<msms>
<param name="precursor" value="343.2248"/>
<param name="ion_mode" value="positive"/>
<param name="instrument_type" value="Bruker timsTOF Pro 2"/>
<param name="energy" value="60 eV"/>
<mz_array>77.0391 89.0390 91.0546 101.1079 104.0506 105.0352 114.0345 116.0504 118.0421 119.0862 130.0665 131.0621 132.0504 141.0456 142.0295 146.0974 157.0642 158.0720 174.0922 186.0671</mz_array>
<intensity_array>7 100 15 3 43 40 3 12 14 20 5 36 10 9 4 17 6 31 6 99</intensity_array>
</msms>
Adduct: [M+H]+
Formula: C18H26N6O
Fragments: 186.0671 C10H8N3O+, 104.0506 C7H6N+, 89.0390 C7H5+
Diagnostic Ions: 105.0352 = benzoyl; 91.0546 = benzyl/tropylium; 77.0391 = phenyl
Rdbe: 9
Smiles: CC(CNC(=O)c1ccc(Cn2cncn2)cc1)N1CCN(C)CC1
